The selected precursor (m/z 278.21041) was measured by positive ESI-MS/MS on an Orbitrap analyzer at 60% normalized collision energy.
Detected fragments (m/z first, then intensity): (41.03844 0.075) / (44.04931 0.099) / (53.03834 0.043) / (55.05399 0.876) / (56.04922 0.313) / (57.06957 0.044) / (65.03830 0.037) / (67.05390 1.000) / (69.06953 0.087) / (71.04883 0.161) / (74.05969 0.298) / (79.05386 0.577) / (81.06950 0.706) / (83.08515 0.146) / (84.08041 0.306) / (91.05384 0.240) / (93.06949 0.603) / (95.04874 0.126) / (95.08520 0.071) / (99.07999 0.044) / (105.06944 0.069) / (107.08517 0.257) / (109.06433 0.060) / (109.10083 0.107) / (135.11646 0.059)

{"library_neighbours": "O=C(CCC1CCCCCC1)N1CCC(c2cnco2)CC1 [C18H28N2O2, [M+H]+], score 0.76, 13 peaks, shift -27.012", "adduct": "[M+H-H2O]+", "candidate_formulas": "C11H30N5O2P (0.0 ppm), C12H30ClN5O (-0.6 ppm), C10H26FN7O2 (+1.7 ppm), C17H29NO3 (-3.5 ppm); 6 CHNOPSFCl formulas within 5 ppm", "formula": "C17H29NO3", "precursor_ion": "C17H28NO2+", "fragments": "93.06949 C7H9+; 81.06950 C6H9+; 79.05386 C6H7+; 67.05390 C5H7+; 55.05399 C4H7+", "smiles": "CC(O)(CC(=O)NC1CCOC2(CCCCC2)C1)C1CC1"}
